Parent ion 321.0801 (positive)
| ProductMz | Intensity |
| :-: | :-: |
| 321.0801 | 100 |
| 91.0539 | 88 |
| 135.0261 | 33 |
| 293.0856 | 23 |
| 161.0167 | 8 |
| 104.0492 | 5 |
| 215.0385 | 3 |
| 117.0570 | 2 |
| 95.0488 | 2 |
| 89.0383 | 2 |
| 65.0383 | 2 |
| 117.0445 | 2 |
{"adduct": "[M+H]+", "formula": "C17H12N4OS", "precursor_ion": "C17H13N4OS+", "fragments": "293.0856 C16H13N4S+; 91.0539 C7H7+", "diagnostic_ions": "91.0539 = benzyl/tropylium", "groups": "benzene ring", "smiles": "O=c1c(-c2ccccc2)nnc2sc(Cc3ccccc3)nn12", "instrument": "Orbitrap ID-X", "collision_energy": "NCE 20/45/60 merged"}
